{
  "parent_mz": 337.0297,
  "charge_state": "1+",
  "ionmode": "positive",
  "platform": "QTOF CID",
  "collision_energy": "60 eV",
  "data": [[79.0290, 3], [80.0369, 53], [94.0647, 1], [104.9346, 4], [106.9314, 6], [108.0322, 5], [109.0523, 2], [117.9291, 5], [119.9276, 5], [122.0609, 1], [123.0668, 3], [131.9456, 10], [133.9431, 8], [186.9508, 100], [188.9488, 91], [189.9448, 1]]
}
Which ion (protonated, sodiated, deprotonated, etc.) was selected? [M+H]+. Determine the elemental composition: C13H13BrN4O2. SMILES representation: Cc1cnc2c(c1)N(C(=O)c1nn(C)cc1Br)CCO2.
